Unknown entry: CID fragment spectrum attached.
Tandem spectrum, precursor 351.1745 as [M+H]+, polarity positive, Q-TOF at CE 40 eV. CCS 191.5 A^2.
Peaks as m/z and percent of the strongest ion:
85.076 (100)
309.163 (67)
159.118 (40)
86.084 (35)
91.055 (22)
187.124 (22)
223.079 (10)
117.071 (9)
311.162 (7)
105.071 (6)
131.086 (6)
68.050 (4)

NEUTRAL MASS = 350.1664
PRECURSOR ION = C18H27N2O3S+
FRAGMENTS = 309.163 C16H25N2O2S+; 223.079 C12H15O2S+; 159.118 C12H15+; 117.071 C9H9+; 105.071 C8H9+; 91.055 C7H7+; 86.084 C4H10N2+; 85.076 C4H9N2+
NEUTRAL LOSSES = C2H2O (ketene) to 309.163
DIAGNOSTIC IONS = 91.055 = benzyl/tropylium
FORMULA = C18H26N2O3S
RDBE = 7
GROUPS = amide; sulfonamide; benzene ring; piperazine
SMILES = CC(=O)N1CCN(S(=O)(=O)c2ccc(C3CCCCC3)cc2)CC1
